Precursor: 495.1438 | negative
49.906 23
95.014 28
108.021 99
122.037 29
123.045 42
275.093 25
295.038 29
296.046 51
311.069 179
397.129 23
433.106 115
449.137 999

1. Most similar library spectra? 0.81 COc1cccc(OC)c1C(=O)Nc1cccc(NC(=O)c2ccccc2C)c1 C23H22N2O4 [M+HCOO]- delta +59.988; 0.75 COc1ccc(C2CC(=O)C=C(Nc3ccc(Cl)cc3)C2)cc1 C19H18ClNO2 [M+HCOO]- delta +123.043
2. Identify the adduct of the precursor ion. [M+HCOO]-
3. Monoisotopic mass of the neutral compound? 450.1459
4. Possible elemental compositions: C15H33ClFN4O2PS2 (+0.2 ppm), C24H23ClN4O3 (-0.6 ppm), C16H25Cl2FN8O2 (-1.2 ppm), C23H28Cl2N2O3 (-4.7 ppm); 138 CHNOPSFCl formulas within 5 ppm
5. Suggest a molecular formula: C24H23ClN4O3
6. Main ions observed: 449.137 C24H22ClN4O3-; 433.106 C23H18ClN4O3-; 123.045 C7H7O2-
7. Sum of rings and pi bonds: 15
8. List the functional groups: amide, methoxy, aniline nitrogen, benzene ring, imidazole, aryl chloride
9. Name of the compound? HhAntag
10. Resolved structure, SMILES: COc1cc(OC)cc(C(=O)Nc2ccc(Cl)c(-c3nc4ccc(N(C)C)cc4[nH]3)c2)c1
11. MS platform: Orbitrap ID-X
12. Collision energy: stepped or merged NCE 15/20/60
